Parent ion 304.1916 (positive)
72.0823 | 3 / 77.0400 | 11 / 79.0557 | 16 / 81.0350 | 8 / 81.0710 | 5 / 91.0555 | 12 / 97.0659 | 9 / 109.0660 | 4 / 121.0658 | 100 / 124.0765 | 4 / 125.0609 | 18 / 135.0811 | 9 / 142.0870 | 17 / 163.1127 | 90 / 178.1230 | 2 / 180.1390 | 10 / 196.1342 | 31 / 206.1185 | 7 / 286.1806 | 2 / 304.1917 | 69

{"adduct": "[M+H]+", "neutral_mass": "303.1834", "candidate_formulas": "C18H25NO3 (+2.9 ppm), C8H23F2N7O3 (+4.2 ppm), C12H26N5O2P (+6.3 ppm); 12 CHNOPSFCl formulas within 10 ppm", "formula": "C18H25NO3", "precursor_ion": "C18H26NO3+", "smiles": "COc1ccc(C(C)(C)CNC(=O)C2CC3CCC2O3)cc1", "name": "N-[2-(4-methoxyphenyl)-2-methylpropyl]-7-oxabicyclo[2.2.1]heptane-2-carboxamide", "instrument": "Bruker timsTOF Pro 2", "collision_energy": "20/40/60 eV combined", "ccs": "173.5"}
